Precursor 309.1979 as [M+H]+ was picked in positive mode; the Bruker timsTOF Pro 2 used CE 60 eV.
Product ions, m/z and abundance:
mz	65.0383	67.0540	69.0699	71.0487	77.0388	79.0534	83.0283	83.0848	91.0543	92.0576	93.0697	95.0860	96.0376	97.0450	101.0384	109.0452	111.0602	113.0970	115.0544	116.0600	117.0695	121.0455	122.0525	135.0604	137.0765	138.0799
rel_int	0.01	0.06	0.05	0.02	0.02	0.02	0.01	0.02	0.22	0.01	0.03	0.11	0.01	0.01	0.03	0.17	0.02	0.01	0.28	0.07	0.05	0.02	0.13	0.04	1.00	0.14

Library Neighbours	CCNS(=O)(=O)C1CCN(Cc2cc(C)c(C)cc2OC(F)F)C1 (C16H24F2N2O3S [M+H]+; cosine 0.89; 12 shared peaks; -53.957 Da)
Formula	C17H25FN2O2
Diagnostic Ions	109.0452 = fluorobenzyl, 91.0543 = benzyl/tropylium
Groups	urea, benzene ring, aryl fluoride
Smiles	C(=O)(NCc1cc(C)c(F)c(C)c1)NC(C)C1CCOCC1
